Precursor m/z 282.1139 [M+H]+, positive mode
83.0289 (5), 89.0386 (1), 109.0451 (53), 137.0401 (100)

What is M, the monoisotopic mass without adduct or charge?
281.1063
Top-ranked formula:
C14H16FNO4
What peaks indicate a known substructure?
109.0451 = fluorobenzyl
Structure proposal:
Cc1cc(F)ccc1C(=O)N1CCC(O)(C(=O)O)CC1
What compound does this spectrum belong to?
1-(4-fluoro-2-methylbenzoyl)-4-hydroxypiperidine-4-carboxylic acid
Instrument:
Bruker timsTOF Pro 2
Collision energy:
40 eV
CCS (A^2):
161.8
